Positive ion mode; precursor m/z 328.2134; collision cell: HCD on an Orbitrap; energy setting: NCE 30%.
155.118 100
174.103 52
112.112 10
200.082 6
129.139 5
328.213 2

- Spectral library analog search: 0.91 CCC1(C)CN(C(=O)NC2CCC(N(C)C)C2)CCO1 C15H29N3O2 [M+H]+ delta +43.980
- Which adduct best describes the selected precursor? [M+H]+
- Formula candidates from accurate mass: C18H25N5O (+0.7 ppm), C14H30FNO6 (+1.2 ppm), C15H26FN5O2 (-2.8 ppm), C16H30N3O2P (-4.4 ppm), C17H30ClN3O (-4.9 ppm); 10 CHNOPSFCl formulas within 5 ppm
- Anyone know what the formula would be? C18H25N5O
- SMILES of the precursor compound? CCN1CCC(NC(=O)Nc2ccnn2-c2ccccc2C)CC1
- Assigned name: 1-(1-ethylpiperidin-4-yl)-3-[1-(2-methylphenyl)-1H-pyrazol-5-yl]urea
